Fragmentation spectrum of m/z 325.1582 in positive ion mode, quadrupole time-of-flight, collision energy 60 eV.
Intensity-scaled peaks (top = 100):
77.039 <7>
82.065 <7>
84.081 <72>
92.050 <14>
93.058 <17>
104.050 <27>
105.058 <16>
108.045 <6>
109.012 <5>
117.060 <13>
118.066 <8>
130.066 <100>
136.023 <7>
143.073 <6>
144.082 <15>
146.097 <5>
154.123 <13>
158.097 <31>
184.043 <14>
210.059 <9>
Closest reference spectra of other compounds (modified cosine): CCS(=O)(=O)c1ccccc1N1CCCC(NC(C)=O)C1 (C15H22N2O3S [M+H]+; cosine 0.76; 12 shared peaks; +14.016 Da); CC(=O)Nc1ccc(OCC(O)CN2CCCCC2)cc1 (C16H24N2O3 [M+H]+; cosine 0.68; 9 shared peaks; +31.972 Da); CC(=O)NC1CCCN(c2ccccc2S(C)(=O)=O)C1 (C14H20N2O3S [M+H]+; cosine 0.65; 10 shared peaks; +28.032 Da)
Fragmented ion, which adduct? [M+H]+
Neutral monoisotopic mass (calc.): 324.1508
Chemical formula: C16H24N2O3S
Annotated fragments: 158.097 C11H12N+; 130.066 C9H8N+; 104.050 C7H6N+; 93.058 C6H7N+; 84.081 C5H10N+
functional_groups: amide, sulfone, aniline nitrogen, benzene ring, piperidine
Any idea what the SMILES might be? CC(C)C(=O)NC1CCCN(c2ccccc2S(C)(=O)=O)C1
